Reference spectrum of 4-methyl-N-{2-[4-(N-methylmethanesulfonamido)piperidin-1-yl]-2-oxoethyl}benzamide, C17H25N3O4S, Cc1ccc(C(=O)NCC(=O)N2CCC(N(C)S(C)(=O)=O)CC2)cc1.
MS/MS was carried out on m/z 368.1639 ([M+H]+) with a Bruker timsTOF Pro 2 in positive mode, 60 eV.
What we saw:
- + (0-5%): 65.039
- ++ (5-30%): 84.081
- +++ (30-100%): 91.054; 119.049
CCS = 181.5
